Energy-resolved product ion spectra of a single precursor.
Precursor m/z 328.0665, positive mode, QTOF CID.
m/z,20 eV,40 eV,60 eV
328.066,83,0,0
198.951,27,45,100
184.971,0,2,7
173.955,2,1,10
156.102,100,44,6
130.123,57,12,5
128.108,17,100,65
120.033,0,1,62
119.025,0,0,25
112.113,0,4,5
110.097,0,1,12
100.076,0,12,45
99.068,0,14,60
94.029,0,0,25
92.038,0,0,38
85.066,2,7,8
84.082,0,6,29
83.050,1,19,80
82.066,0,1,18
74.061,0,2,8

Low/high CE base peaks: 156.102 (C8H14NO2+) / 198.951 (C6H4BrN2O+).
adduct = [M+H]+
formula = C13H18BrN3O2
smiles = CCN(CC1CCCO1)C(=O)Nc1ccncc1Br
